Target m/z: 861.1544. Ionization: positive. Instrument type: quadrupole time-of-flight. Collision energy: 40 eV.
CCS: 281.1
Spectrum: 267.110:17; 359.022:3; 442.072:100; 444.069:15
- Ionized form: [2M+Na]+
- Give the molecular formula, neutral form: C18H18ClN5O3S
